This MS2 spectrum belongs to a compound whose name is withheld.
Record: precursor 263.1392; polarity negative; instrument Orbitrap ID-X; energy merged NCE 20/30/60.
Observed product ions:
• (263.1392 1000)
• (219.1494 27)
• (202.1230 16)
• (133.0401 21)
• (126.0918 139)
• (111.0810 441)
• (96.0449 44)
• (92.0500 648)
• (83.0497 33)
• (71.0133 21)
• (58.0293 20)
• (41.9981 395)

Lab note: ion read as [M-H]-, so M = 263.1392 + 1.0073 = 264.1465 Da.
My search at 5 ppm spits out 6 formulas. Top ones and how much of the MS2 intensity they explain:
C8H21N6O2P +0.4 ppm, 96%
C7H17FN8O2 +2.4 ppm, 96%
C14H20N2O3 -3.5 ppm, 100%
Going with C14H20N2O3 here - most fragments fit it, -3.5 ppm off, RDBE 6.
Fragment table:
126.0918 C7H12NO-, loss of C7H7NO2
111.0810 C7H11O-, loss of C7H8N2O2
96.0449 C5H6NO-, loss of C9H13NO2
92.0500 C6H6N-, loss of C8H13NO3
41.9981 CNO-, loss of C13H19NO2; cyanate
The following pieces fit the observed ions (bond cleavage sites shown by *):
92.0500 *Nc1ccccc1
Best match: Vorinostat (C14H20N2O3), SMILES ONC(=O)CCCCCCC(=O)Nc1ccccc1
Which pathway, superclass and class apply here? Amino acids and Peptides > Small peptides
Organisms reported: Humicola fuscoatra
